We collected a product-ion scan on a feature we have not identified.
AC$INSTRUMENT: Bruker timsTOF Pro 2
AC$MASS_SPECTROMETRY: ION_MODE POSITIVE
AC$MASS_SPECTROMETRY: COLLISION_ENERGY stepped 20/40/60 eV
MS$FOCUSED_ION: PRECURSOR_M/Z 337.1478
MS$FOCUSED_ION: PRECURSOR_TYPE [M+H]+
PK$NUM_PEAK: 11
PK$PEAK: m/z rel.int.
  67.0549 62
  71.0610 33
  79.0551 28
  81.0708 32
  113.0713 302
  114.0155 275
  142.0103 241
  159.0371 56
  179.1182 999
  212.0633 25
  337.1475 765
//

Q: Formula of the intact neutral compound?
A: C16H18F2N4O2
Q: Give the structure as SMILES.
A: CCc1nnc(CC2CCC(NC(=O)c3ncc(F)cc3F)C2)o1
